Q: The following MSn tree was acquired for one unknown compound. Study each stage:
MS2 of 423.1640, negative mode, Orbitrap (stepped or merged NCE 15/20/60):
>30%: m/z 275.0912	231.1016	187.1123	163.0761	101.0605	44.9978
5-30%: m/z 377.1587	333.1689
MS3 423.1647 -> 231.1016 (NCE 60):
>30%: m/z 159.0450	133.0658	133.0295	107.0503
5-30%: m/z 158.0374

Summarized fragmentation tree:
C21H27O9- -(C7H12O6)-> C14H15O3-
adduct	[M+HCOO]-
formula	C20H26O7
class	Lipids and lipid-like molecules > Prenol lipids > Terpene lactones
smiles	C=C1C(=O)OC2C1CC(=O)C(C)C(O)(C(=O)C=CC)C2OC(=O)C(C)CC
